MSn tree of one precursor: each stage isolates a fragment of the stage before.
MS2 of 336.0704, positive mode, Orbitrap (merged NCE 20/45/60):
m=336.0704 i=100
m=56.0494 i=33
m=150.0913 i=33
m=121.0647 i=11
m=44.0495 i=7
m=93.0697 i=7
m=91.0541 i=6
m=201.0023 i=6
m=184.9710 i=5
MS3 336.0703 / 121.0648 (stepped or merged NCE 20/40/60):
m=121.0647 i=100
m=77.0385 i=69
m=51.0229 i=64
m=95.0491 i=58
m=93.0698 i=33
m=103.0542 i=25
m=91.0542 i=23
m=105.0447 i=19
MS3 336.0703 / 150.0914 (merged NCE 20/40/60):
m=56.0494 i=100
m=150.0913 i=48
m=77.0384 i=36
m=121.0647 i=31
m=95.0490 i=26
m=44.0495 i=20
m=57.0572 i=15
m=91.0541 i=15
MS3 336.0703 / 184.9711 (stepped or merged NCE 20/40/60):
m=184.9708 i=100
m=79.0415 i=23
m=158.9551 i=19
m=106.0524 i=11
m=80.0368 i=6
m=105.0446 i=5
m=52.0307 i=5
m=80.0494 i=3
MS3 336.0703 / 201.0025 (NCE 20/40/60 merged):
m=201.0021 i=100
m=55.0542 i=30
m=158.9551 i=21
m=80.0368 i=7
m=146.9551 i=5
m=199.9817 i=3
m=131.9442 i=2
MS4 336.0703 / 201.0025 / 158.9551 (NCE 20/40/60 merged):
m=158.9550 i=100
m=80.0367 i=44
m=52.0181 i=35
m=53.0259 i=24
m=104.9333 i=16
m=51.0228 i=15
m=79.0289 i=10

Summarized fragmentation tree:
C15H19BrN3O+, minus C7H10BrN3 gives C8H9O+
C15H19BrN3O+, minus C6H7BrN2 gives C9H12NO+
C15H19BrN3O+, minus C9H13NO gives C6H6BrN2+
C15H19BrN3O+, minus C8H9NO gives C7H10BrN2+, minus C3H6 gives C4H4BrN2+
1. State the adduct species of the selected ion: [M+H]+
2. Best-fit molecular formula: C15H18BrN3O
3. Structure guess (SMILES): c1ccccc1OCCN1CC(Cn2cc(Br)cn2)C1
4. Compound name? 4-bromo-1-{[1-(2-phenoxyethyl)azetidin-3-yl]methyl}-1H-pyrazole
